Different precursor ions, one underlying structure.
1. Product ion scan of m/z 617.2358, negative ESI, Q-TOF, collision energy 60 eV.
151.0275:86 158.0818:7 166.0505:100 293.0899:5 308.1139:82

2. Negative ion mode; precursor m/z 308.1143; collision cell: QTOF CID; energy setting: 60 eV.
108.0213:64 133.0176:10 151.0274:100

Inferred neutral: 309.1215 from 617.2358 as [2M-H]-; 309.1216 from 308.1143 as [M-H]-
Formula: C15H19NO6
Fragments: from the [2M-H]- precursor, 308.1139 C15H18NO6-, 166.0505 C8H8NO3-, 158.0818 C7H12NO3-, 151.0275 C7H5NO3-
Smiles: COc1ccc(O)c(C(=O)NCC2(C(=O)O)CCOCC2)c1
